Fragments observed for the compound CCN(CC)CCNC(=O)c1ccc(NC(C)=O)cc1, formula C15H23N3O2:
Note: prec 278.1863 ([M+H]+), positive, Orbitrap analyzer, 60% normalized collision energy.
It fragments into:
92.0493 [6]
120.0442 [100]
121.0282 [24]
162.0548 [12]
163.0864 [23]
164.0705 [11]
205.0970 [8]
